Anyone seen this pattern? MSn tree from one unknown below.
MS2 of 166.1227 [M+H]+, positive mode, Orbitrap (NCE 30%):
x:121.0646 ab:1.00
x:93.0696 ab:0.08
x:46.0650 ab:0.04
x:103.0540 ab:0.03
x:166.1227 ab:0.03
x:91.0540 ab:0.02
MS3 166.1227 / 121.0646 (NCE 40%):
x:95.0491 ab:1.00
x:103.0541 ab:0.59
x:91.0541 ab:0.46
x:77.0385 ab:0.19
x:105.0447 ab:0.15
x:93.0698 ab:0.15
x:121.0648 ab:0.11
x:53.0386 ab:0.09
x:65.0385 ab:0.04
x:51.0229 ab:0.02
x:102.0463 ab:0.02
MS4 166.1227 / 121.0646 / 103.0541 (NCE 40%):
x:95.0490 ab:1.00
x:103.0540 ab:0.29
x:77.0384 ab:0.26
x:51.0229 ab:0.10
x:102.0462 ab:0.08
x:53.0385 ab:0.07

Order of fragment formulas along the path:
C10H16NO+, minus C2H7N gives C8H9O+, minus H2O gives C8H7+
- Formula: C10H15NO
- Structure, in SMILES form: CN(C)CCc1ccc(O)cc1
- Annotated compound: Hordenine
